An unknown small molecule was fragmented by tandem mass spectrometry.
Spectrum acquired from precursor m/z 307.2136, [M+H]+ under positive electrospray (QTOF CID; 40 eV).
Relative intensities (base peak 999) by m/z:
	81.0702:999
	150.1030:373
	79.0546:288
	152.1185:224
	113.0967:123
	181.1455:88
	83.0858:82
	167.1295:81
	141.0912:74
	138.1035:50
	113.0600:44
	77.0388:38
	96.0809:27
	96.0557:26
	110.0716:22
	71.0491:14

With [M+H]+ as the ion type, we get M = 307.2136 - 1.0073 = 306.2063.
10 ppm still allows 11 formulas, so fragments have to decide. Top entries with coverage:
C16H26N4O2 +2.4 ppm, 100%
C14H31N2O3P -3.0 ppm, 87%
C9H23FN10O +7.5 ppm, 84%
C16H26N4O2 is favoured by the fragmentation data (+2.4 ppm; RDBE 6).
Given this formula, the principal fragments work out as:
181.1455 C9H17N4+, loss of C7H10O2
152.1185 C8H14N3+, loss of C8H13NO2
150.1030 C8H12N3+, loss of C8H15NO2
113.0967 C7H13O+, loss of C9H14N4O
83.0858 C6H11+, loss of C10H16N4O2
81.0702 C6H9+, loss of C10H18N4O2
79.0546 C6H7+, loss of C10H20N4O2
The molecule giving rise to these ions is COCCC1(C(=O)NCc2nnc3n2CCCCC3)CCC1 (C16H26N4O2).
